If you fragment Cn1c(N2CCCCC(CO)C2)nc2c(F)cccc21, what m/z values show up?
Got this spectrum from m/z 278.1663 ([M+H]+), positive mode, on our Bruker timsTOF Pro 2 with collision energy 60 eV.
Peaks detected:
big peaks (30-100%)	117.045 [C7H5N2+]	137.051 [C7H6FN2+]	149.051 [C8H6FN2+]	150.059 [C8H7FN2+]	151.057	164.062 [C8H7FN3+]	166.077 [C8H9FN3+]	178.078 [C9H9FN3+]
CCS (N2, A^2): 160.1
